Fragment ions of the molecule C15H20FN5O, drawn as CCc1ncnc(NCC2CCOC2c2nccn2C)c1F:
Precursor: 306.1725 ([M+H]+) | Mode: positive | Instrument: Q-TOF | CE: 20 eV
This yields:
mz <- c(153.103, 165.103, 224.120, 289.146, 306.173)
intensity <- c(999, 140, 21, 22, 975)
